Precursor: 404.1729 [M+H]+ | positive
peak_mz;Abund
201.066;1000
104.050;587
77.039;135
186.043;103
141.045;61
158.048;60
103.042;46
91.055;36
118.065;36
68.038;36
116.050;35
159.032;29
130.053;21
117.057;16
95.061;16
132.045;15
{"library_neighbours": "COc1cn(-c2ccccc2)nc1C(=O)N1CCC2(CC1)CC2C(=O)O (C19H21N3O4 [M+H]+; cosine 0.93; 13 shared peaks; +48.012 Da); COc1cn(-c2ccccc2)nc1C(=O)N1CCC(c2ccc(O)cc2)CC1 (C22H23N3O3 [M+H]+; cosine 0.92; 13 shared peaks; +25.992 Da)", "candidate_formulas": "C13H30ClN5O5S (0.0 ppm), C21H26ClN3O3 (-1.6 ppm), C22H21N5O3 (+2.9 ppm); 110 CHNOPSFCl formulas within 10 ppm", "formula": "C22H21N5O3", "precursor_ion": "C22H22N5O3+", "smiles": "COc1cn(-c2ccccc2)nc1C(=O)Nc1cccc(OCCn2ccnc2)c1", "instrument": "Bruker timsTOF Pro 2", "collision_energy": "60 eV", "ccs": "200.6"}
